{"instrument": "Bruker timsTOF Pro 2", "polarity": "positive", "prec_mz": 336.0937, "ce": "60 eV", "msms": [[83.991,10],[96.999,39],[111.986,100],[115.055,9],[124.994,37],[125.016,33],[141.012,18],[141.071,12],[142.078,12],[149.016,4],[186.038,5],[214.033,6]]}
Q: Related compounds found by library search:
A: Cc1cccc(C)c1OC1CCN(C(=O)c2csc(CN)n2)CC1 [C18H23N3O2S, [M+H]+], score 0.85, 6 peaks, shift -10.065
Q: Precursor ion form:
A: [M+H]+
Q: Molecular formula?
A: C16H18ClN3OS
Q: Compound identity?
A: 1-(4-{2-[(2-chlorophenyl)methyl]pyrrolidine-1-carbonyl}-1,3-thiazol-2-yl)methanamine
Q: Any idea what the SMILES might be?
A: NCc1nc(C(=O)N2CCCC2Cc2ccccc2Cl)cs1
